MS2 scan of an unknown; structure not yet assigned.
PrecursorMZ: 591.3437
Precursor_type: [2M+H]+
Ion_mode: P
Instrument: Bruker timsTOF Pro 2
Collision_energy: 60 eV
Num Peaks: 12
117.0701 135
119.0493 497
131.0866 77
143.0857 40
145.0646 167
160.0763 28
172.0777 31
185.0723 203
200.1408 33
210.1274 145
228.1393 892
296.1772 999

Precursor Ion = C36H43N6O2+
Fragments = 296.1772 C18H22N3O+, 228.1393 C15H18NO+, 210.1274 C15H16N+, 185.0723 C11H9N2O+, 172.0777 C11H10NO+, 145.0646 C10H9O+, 119.0493 C8H7O+
Formula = C18H21N3O
Rdbe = 10
Groups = amide; benzene ring; pyrrolidine; imidazole
Smiles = O=C(c1cccc(Cn2ccnc2)c1)N1CCCC12CCC2
